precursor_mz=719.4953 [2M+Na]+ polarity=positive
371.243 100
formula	C19H32N4O2
precursor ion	C38H64N8NaO4+
instrument	Bruker timsTOF Pro 2
collision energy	40 eV
ccs	276.8
